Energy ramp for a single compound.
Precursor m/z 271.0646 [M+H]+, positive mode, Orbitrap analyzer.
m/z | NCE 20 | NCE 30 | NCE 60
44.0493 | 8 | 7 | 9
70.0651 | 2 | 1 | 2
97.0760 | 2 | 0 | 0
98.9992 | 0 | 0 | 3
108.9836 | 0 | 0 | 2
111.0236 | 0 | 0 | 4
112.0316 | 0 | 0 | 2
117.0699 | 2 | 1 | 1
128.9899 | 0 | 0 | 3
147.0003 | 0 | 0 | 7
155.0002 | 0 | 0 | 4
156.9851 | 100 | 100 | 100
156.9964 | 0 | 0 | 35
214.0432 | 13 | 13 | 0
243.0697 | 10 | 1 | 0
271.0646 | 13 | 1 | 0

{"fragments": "214.0432 C10H10ClFNO+; 156.9851 C7H3ClFO+", "formula": "C12H12ClFN2O2", "smiles": "c1(F)cccc(C(=O)N2CCCNC(=O)C2)c1Cl"}
